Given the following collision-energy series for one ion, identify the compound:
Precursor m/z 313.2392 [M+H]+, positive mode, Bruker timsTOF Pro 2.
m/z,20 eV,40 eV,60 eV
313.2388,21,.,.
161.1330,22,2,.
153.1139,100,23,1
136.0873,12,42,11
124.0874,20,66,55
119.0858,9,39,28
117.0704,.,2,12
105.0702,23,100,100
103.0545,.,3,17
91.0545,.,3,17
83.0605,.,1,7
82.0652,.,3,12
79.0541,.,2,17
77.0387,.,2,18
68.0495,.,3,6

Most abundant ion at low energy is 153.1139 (C7H13N4+); at high energy it is 105.0702 (C8H9+).
Q: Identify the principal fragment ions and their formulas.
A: 161.1330 C12H17+, 153.1139 C7H13N4+, 136.0873 C7H10N3+, 124.0874 C6H10N3+, 119.0858 C9H11+, 117.0704 C9H9+, 105.0702 C8H9+, 103.0545 C8H7+
Q: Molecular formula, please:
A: C19H28N4
Q: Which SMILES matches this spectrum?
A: n1nc(CNC(c2ccccc2C)C(C)(C)C)n(C)c1C1CC1
